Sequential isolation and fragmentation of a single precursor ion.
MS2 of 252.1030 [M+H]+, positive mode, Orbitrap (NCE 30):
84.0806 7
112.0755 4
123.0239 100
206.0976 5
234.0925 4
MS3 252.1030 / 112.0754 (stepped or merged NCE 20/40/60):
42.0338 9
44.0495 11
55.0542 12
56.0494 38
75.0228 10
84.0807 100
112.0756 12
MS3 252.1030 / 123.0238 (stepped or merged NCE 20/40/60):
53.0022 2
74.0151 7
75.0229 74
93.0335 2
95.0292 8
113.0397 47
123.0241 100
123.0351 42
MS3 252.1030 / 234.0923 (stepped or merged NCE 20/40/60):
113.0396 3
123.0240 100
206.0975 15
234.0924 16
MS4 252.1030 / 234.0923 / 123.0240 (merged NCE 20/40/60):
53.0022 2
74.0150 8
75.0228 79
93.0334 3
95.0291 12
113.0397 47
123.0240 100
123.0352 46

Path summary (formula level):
C13H15FNO3+, minus C7H5FO2 gives C6H10NO+
C13H15FNO3+, minus C6H11NO2 gives C7H4FO+
C13H15FNO3+, minus H2O gives C13H13FNO2+, minus C6H9NO gives C7H4FO+
{"formula": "C13H14FNO3", "smiles": "O=C(O)C1CCCN(C(=O)c2ccc(F)cc2)C1"}
